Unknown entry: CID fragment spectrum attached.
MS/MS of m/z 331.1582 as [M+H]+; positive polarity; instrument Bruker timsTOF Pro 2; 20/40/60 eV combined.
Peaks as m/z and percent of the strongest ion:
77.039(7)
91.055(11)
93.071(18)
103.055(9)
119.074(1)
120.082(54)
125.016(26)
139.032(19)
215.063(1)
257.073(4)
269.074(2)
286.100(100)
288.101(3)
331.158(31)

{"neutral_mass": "330.1499", "fragments": "286.100 C17H17ClNO+; 125.016 C7H6Cl+; 120.082 C8H10N+", "neutral_losses": "C2H7N (dimethylamine or ethylamine) to 286.100", "formula": "C19H23ClN2O", "rdbe": "9", "groups": "amide, tertiary amine, benzene ring, aryl chloride", "smiles": "c1cc(Cl)ccc1CCC(=O)NCc1ccc(CN(C)C)cc1"}
